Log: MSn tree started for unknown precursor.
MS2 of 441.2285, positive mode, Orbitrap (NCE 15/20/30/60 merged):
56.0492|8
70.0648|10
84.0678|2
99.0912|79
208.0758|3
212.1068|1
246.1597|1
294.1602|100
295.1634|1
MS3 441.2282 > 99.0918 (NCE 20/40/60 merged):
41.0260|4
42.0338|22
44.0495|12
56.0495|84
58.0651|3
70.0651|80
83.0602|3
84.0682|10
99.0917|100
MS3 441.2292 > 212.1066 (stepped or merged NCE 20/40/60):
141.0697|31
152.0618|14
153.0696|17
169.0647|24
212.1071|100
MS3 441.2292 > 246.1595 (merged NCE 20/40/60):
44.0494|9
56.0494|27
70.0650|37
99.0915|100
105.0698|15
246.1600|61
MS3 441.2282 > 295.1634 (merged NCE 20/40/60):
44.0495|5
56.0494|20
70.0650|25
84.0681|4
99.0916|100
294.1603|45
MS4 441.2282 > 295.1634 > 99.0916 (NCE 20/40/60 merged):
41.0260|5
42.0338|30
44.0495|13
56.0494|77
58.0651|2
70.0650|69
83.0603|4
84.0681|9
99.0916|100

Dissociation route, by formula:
C27H29N4O2+ -(C22H18N2O2)-> C5H11N2+
C27H29N4O2+ -(C13H9NO)-> C14H20N3O+
- Adduct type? [M+H]+
- Molecular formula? C27H28N4O2
- Predicted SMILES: O=C(NCCc1ccccc1)N1CCN(Cc2nc3cc(-c4ccccc4)ccc3o2)CC1
